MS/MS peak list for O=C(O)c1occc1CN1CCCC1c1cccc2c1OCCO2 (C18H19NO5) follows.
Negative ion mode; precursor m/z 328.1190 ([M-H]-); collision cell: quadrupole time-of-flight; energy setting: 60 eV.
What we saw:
Mass  int (%)  ion
108.0221  10  C6H4O2-
122.0357  55  C7H6O2-
135.0314  11
135.0441  26  C8H7O2-
148.0525  14  C9H8O2-
149.0590  34  C9H9O2-
174.0533  20
176.0717  100  C10H10NO2-
212.0699  13  C13H10NO2-
258.1147  16  C15H16NO3-
